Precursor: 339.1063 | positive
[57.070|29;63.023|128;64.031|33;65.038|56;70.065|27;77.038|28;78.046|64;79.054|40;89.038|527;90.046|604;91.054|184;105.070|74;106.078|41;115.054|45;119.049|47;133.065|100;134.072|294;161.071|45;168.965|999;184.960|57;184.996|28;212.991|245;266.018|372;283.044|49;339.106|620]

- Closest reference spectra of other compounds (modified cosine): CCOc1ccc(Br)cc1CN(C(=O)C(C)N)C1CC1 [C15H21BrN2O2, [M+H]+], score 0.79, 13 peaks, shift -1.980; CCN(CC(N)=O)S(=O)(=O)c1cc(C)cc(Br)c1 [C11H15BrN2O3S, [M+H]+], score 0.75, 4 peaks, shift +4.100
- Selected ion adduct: [M+H]+
- What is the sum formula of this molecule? C16H23BrN2O
- Assign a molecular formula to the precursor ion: C16H24BrN2O+
- Fragment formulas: 266.018 C12H13BrNO+, 168.965 C7H6Br+, 134.072 C9H10O+, 90.046 C7H6+, 89.038 C7H5+
- Annotation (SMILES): CCOc1ccc(Br)cc1CNC1CN2CCC1CC2
- Instrument: Orbitrap ID-X, MSn scans merged into one pseudo-MS2
- CE: stepped or merged NCE 20/40/45/60
